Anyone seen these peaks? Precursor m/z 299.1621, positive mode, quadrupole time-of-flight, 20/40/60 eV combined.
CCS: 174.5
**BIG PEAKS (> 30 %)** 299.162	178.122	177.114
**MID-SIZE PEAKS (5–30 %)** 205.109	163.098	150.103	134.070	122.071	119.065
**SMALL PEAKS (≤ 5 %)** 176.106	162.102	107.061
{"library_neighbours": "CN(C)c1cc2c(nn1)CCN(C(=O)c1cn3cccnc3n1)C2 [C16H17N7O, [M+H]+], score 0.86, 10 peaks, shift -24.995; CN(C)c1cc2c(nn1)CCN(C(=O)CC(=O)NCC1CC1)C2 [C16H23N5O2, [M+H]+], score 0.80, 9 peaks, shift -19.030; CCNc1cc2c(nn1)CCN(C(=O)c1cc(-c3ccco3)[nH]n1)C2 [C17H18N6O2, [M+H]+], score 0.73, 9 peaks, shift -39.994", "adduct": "[M+H]+", "neutral_mass": "298.1542", "formula": "C15H18N6O", "smiles": "Cc1nccc(C(=O)N2CCc3nnc(N(C)C)cc3C2)n1"}
